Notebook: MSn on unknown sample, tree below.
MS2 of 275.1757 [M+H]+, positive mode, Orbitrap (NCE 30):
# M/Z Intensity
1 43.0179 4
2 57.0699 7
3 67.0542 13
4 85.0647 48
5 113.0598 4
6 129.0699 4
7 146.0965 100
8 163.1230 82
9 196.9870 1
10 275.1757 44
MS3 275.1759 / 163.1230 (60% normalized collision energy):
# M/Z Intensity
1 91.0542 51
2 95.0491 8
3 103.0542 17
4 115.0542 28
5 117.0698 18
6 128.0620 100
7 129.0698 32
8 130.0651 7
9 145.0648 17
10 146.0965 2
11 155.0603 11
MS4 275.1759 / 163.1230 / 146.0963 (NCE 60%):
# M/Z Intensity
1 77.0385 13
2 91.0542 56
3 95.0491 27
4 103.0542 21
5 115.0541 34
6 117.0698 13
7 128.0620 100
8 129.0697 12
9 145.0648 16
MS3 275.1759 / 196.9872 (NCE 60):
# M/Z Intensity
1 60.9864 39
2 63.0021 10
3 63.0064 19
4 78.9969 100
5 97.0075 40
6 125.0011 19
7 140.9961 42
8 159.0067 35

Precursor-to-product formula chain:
C16H23N2O2+, minus C6H8O2 gives C10H15N2+, minus H3N gives C10H12N+
{"formula": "C16H22N2O2", "smiles": "NC1CN(C(=O)C2CCOCC2)CC1c1ccccc1"}
